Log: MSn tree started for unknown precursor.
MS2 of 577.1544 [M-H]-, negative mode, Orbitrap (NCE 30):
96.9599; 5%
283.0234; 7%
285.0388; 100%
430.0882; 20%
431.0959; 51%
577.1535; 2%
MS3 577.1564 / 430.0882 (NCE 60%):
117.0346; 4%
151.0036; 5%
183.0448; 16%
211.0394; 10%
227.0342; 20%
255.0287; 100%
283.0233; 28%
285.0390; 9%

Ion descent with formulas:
C27H29O14-, minus C6H11O4 gives C21H18O10-
Q: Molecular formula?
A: C27H30O14
Q: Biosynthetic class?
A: Shikimates and Phenylpropanoids / Flavonoids / Flavonols
Q: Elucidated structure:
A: CC1OC(Oc2cc(O)c3c(=O)c(OC4OC(C)C(O)C(O)C4O)c(-c4ccc(O)cc4)oc3c2)C(O)C(O)C1O
Q: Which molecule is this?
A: Kaempferitrin
Q: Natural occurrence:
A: Arabidopsis thaliana, Chenopodiastrum murale, Justicia spicigera, Humulus lupulus and others
